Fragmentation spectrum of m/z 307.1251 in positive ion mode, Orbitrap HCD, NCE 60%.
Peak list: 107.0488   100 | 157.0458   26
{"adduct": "[M+H]+", "formula": "C16H16F2N2O2", "fragments": "157.0458 C8H7F2O+, 107.0488 C7H7O+", "groups": "tertiary amine; benzene ring; pyridine", "smiles": "FC(F)Oc1ccc(CN2CC(Oc3ccncc3)C2)cc1"}
